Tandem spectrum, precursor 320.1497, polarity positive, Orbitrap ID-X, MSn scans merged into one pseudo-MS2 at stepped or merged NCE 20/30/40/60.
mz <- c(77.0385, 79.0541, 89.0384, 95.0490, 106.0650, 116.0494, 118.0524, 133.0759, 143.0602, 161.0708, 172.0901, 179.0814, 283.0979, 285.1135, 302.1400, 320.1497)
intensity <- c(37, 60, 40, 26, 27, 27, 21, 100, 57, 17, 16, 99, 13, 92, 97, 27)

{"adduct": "[M+H]+", "neutral_mass": "319.1433", "candidate_formulas": "C12H24F3NO3S (-1.5 ppm), C18H17N5O (-2.8 ppm), C11H22N5O4P (+4.6 ppm), C10H24ClF2N5S (+4.8 ppm), C15H26FNOS2 (-4.9 ppm); 18 CHNOPSFCl formulas within 5 ppm", "formula": "C18H17N5O", "groups": "amide, benzene ring, pyrazole, pyrimidine", "smiles": "O=C(Nc1cccc(-c2ccn[nH]2)c1)c1ncnc2c1CCCC2"}
